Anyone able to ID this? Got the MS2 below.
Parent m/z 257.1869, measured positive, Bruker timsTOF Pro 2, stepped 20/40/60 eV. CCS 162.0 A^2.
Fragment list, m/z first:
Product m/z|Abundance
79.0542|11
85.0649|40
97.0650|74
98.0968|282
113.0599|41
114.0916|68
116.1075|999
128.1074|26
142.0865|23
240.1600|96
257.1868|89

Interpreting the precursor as [M+H]+ gives M = 257.1869 - 1.0073, i.e. 256.1796 Da.
Tolerance 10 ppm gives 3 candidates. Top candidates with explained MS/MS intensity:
C13H24N2O3 +3.6 ppm, 100%
C11H21FN6 -6.0 ppm, 18%
C13H24F4 -7.0 ppm, 0%
A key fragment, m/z 113.0599, matches C6H9O2+ derived from C13H24N2O3 and has no counterpart in C11H21FN6.
In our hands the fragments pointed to C13H24N2O3: +3.6 ppm, RDBE 3.
Sub-formulas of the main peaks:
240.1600 C13H22NO3+, loss of ammonia (H3N)
116.1075 C6H14NO+, loss of C7H11NO2
114.0916 C6H12NO+, loss of C7H13NO2
98.0968 C6H12N+, loss of C7H13NO3
97.0650 C6H9O+, loss of C7H16N2O2
Solution: 1-[4-(2,6-dimethylmorpholine-4-carbonyl)oxan-4-yl]methanamine (C13H24N2O3), SMILES CC1CN(C(=O)C2(CN)CCOCC2)CC(C)O1.
